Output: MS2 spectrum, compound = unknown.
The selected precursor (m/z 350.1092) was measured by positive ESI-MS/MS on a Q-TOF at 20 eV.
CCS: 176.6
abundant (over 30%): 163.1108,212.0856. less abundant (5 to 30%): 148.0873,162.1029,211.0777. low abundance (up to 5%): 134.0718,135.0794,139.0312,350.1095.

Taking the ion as [M+H]+, the neutral mass is 350.1092 - 1.0073 = 349.1019 Da.
Formula: C17H20ClN3OS, +1.0 ppm, RDBE 9 (one of 86 candidates at 10 ppm).
Can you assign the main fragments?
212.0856 C9H14N3OS+, loss of C8H7Cl
211.0777 C9H13N3OS+, loss of C8H8Cl
162.1029 C9H12N3+, loss of C8H9ClOS
148.0873 C8H10N3+, loss of C9H11ClOS
139.0312 C8H8Cl+, loss of C9H13N3OS
Annotated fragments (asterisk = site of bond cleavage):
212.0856 *S(=O)Cc1nnc(C2CC2)n1C1CC1
211.0777 *S(=O)Cc1nnc(C2CC2)n1C1CC1
162.1029 *Cc1nnc(C2CC2)n1C1CC1
148.0873 *c1nnc(C2CC2)n1C1CC1
The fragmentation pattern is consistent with CC(c1ccc(Cl)cc1)S(=O)Cc1nnc(C2CC2)n1C1CC1, formula C17H20ClN3OS.
